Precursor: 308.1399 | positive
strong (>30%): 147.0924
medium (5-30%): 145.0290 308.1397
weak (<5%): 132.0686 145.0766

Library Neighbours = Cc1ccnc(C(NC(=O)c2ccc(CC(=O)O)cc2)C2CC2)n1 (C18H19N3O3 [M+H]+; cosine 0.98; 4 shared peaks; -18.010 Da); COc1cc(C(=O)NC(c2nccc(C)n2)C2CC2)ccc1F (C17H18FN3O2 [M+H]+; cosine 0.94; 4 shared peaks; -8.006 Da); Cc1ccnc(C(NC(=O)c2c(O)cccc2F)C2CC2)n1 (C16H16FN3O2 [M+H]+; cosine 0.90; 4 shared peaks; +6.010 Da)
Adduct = [M+H]+
Candidate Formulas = C12H23Cl2N5 (-1.4 ppm), C18H17N3O2 (+1.8 ppm), C16H22NO3P (-3.6 ppm), C15H21N3O2S (-9.2 ppm), C16H16F3N3 (+9.7 ppm); 31 CHNOPSFCl formulas within 10 ppm
Formula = C18H17N3O2
Smiles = Cc1ccnc(C(NC(=O)c2coc3ccccc23)C2CC2)n1
Instrument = Bruker timsTOF Pro 2
Collision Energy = 20 eV
Ccs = 173.6
